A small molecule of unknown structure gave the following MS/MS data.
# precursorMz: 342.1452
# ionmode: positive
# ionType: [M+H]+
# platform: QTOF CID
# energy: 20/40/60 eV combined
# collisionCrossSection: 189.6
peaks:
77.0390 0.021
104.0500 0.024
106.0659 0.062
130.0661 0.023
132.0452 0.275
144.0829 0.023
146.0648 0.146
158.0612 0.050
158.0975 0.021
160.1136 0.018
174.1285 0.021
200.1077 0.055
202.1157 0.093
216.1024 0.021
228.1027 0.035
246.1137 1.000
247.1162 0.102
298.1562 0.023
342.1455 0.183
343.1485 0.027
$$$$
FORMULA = C18H19N3O4
SMILES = CC1(C)CC1(C(=O)O)C(=O)Nc1cccc(Cn2cccnc2=O)c1
